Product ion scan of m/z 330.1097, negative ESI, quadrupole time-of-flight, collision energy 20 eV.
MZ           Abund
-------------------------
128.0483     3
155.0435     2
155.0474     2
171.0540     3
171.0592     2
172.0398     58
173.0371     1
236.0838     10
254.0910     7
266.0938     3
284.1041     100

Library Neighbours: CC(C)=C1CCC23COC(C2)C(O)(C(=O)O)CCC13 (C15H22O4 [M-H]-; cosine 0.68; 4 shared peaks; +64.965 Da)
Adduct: [M+HCOO]-
Neutral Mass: 285.1113
Formula: C15H15N3O3
Fragments: 284.1041 C15H14N3O3-; 254.0910 C14H12N3O2-; 236.0838 C14H10N3O-
Neutral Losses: CH2O2 (formic acid from the adduct) to 284.1041
Smiles: NC(=O)C1COCCN1C(=O)c1ccc2ncccc2c1
